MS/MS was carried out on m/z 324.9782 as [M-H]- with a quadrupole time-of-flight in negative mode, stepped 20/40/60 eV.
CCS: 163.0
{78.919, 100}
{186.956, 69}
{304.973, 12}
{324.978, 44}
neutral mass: 325.9866
formula: C13H9BrF2N2O
fragments: 304.973 C13H7BrFN2O-, 186.956 C7H5BrF-, 78.919 Br-
smiles: c1(NC(=O)Cc2ccc(Br)c(F)c2)ccncc1F
